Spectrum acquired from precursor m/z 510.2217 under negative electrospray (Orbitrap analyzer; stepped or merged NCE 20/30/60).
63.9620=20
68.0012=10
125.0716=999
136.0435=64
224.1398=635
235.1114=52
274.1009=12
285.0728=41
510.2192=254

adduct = [M-H]-
neutral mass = 511.2287
candidate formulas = C29H35FNO4P (+0.4 ppm), C23H37N5O4S2 (+0.5 ppm), C26H33F4N3OS (+1.8 ppm), C28H35Cl2N5 (+4.0 ppm); 138 CHNOPSFCl formulas within 5 ppm
formula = C23H37N5O4S2
precursor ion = C23H36N5O4S2-
fragments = 285.0728 C12H17N2O2S2-, 224.1398 C11H18N3O2-, 136.0435 C4H10NO2S-, 125.0716 C6H9N2O-
groups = amide; secondary amine; sulfonamide; thioether; benzene ring
smiles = CCNCCS(=O)(=O)NCC1(c2ccccc2)SC(NC(=O)C(C)(C)C)=NN1C(=O)C(C)(C)C
name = Litronesib
